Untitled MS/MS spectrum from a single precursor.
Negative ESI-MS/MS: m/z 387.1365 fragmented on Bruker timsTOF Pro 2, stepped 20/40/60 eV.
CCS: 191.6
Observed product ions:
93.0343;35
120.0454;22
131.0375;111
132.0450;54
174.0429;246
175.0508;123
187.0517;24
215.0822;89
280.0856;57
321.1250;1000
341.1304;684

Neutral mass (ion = [M+HCOO]-): 387.1365 - 44.9982 = 342.1383 Da.
Mass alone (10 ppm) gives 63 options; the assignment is C19H19FN2O3, error +1.0 ppm, RDBE 11.
Fragment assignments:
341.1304 C19H18FN2O3-, loss of formic acid from the adduct (CH2O2)
321.1250 C19H17N2O3-, loss of CH3FO2
280.0856 C16H12N2O3-, loss of C4H8FO2
175.0508 C9H7N2O2-, loss of C11H13FO3
131.0375 C8H5NO-, loss of C12H15FNO4
Portions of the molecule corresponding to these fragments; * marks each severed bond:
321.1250 *c1ccc(C(=O)NCc2ccccc2OCC=C)cc1NC(C)=O
280.0856 *Oc1ccccc1CNC(=O)c1ccc(*)c(NC(C)=O)c1
175.0508 *NC(=O)c1ccc(*)c(NC(C)=O)c1
Hit: 3-acetamido-4-fluoro-N-{[2-(prop-2-en-1-yloxy)phenyl]methyl}benzamide, C19H19FN2O3, C=CCOc1ccccc1CNC(=O)c1ccc(F)c(NC(C)=O)c1
